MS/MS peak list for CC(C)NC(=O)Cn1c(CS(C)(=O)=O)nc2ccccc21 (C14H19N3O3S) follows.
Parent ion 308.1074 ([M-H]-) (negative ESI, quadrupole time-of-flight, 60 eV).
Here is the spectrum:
mz = 63.9626 78.9857 117.0445 130.0539 143.0609 145.0399 145.0780
Relative = 32 27 2 100 30 5 9
ion = [O2S-] [CH3O2S-] [C7H5N2-] [C8H6N2-] [C9H7N2-] - [C9H9N2-]
CCS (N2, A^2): 169.5
